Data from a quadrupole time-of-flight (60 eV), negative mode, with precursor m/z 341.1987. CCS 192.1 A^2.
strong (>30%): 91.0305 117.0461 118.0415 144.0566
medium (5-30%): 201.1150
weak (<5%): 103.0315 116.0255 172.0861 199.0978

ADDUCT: [M-H]-
FORMULA: C19H26N4O2
GROUPS: amide, aniline nitrogen, nitrile, pyridine, piperidine
SMILES: CC(C)C1CCOC1C(=O)N1CCC(Nc2ccc(C#N)cn2)CC1
NAME: 6-({1-[(2R,3R)-3-(propan-2-yl)oxolane-2-carbonyl]piperidin-4-yl}amino)pyridine-3-carbonitrile
